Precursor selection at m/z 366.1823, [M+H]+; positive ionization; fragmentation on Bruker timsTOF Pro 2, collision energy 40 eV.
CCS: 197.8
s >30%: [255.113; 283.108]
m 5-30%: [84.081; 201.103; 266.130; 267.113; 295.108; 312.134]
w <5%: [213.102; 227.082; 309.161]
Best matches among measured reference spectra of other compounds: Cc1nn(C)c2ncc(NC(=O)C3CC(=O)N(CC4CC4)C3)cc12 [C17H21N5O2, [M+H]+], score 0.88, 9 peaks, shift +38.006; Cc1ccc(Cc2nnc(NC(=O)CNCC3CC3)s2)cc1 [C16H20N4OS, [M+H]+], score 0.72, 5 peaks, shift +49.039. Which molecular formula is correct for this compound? C21H23N3O3. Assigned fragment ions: 312.134 C17H18N3O3+, 295.108 C17H15N2O3+, 283.108 C16H15N2O3+, 267.113 C16H15N2O2+, 266.130 C16H16N3O+, 255.113 C15H15N2O2+, 201.103 C12H13N2O+, 84.081 C5H10N+. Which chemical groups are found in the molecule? amide; lactam; benzene ring; pyridine. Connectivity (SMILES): O=C(Nc1ccc(Oc2ccc(C)cc2)nc1)C1CC(=O)N(CC2CC2)C1.
